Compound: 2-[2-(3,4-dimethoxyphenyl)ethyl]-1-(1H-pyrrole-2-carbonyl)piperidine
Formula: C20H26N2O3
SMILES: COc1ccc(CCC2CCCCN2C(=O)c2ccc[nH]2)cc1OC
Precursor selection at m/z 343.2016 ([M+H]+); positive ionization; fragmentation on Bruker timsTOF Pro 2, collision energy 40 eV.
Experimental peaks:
250.1810 45
233.1548 8
202.1354 3
201.1282 4
191.1073 15
177.0918 17
165.0914 3
160.0885 2
153.0915 2
151.0759 100
136.0523 3
112.1125 3
112.0762 5
107.0497 2
95.0861 4
94.0292 15
84.0817 5
CCS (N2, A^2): 175.4
